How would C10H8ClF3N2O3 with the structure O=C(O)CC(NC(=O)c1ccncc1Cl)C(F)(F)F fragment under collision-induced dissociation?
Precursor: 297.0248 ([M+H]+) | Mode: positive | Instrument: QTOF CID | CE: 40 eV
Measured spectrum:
abundant (> 30 %): 237.0044; 113.0032. less abundant (5–30 %): 140.9982; 114.0107; 78.0348. low abundance (≤ 5 %): 209.0108; 157.0175; 297.0253.
Collision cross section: 161.4
